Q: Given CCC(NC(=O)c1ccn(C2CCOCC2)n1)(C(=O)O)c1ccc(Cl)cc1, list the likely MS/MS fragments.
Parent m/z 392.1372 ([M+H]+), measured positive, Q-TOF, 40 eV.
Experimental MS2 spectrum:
141.011 = 100 | 95.025 = 92 | 168.058 = 32 | 125.016 = 27 | 112.051 = 27 | 169.042 = 25 |
151.032 = 17 | 262.074 = 12
CCS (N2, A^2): 194.2
